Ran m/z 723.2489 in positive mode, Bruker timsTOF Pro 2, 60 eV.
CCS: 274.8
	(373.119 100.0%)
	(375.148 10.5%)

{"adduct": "[2M+Na]+", "formula": "C17H22N2O4S", "fragments": "373.119 C17H22N2NaO4S+"}
